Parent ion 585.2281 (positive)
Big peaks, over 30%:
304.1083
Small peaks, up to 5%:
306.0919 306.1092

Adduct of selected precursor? [2M+Na]+
Anyone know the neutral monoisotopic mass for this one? 281.1198
Formula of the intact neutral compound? C13H19N3O2S
Total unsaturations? 6
Which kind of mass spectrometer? Bruker timsTOF Pro 2
Which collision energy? 40 eV
Collision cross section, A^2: 243.4
